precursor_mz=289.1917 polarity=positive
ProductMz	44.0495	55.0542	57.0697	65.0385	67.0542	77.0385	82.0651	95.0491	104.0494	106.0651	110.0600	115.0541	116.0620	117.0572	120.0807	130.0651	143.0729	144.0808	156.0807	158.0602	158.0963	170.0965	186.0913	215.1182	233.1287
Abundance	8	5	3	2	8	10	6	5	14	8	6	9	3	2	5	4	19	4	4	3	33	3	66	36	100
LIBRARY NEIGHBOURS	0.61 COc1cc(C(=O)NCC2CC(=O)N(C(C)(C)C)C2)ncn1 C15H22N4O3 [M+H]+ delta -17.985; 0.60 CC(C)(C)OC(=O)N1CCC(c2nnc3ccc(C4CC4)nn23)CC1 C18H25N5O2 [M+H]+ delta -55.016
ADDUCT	[M+H]+
NEUTRAL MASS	288.1838
CANDIDATE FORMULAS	C10H24N8S (-0.1 ppm), C17H24N2O2 (+2.2 ppm), C7H22F2N8O2 (+3.6 ppm), C16H29ClO2 (-4.1 ppm); 6 CHNOPSFCl formulas within 5 ppm
FORMULA	C17H24N2O2
NEUTRAL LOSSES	C4H8 (butene) to 233.1287
DIAGNOSTIC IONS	77.0385 = phenyl
SMILES	CC(C)(C)OC(=O)C12CNCC1CN(c1ccccc1)C2
NAME	tert-Butyl (3aR,6aR)-2-phenylhexahydropyrrolo[3,4-c]pyrrole-3a(1H)-carboxylate
INSTRUMENT	Orbitrap ID-X, MSn scans merged into one pseudo-MS2
COLLISION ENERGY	NCE 15/20/30/40/60 merged
